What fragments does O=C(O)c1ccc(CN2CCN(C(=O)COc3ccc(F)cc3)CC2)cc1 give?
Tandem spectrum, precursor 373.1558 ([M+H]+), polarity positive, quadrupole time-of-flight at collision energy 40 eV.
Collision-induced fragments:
- Tall [>30%]: 107.050 [C7H7O+], 135.045
- Medium [5-30%]: 126.079 [C6H10N2O+]
- Short [<5%]: 77.040, 84.069 [C4H8N2+], 125.040 [C7H6FO+], 164.071, 176.072, 177.079, 218.082
